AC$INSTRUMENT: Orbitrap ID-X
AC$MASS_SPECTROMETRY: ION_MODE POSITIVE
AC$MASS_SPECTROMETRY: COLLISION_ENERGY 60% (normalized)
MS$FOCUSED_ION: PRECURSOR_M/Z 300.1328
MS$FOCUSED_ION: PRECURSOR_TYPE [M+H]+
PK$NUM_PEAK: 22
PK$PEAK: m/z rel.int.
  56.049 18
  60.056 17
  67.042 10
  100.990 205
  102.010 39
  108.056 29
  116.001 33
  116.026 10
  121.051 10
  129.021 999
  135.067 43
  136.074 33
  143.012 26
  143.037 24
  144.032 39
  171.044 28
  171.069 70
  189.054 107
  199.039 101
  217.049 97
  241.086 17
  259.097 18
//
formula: C11H18ClN7O
smiles: CCN(c1nc(N)c(C(=O)N=C(N)N)nc1Cl)C(C)C
name: EIPA
